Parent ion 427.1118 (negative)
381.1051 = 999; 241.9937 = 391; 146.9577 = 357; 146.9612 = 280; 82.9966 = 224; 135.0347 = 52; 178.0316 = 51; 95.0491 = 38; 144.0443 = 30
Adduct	[M+HCOO]-
Candidate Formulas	C16H22N4O3S2 (+0.7 ppm), C12H19F5N2O6 (-7.1 ppm), C10H22ClF3N6O2S (-7.7 ppm), C16H15ClN10 (-8.8 ppm), C21H22N2OS2 (-9.8 ppm); 154 CHNOPSFCl formulas within 10 ppm
Formula	C16H22N4O3S2
Fragments	381.1051 C16H21N4O3S2-, 241.9937 C9H8NO3S2-, 178.0316 C9H8NOS-, 146.9577 C4H3O2S2-, 82.9966 C4H3S-
Smiles	Cc1cc(NC(=O)NC2CC(C)S(=O)(=O)c3sccc32)nn1C(C)C
Instrument	Bruker timsTOF Pro 2
Collision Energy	stepped 20/40/60 eV
Ccs	207.2
